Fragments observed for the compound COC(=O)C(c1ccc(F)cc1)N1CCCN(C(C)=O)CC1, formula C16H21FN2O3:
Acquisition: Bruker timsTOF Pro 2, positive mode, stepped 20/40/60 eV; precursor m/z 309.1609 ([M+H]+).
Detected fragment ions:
139.0559 100
167.0508 40
109.0453 39
309.1615 33
123.0247 12
95.0297 7
249.1403 6
91.0548 5
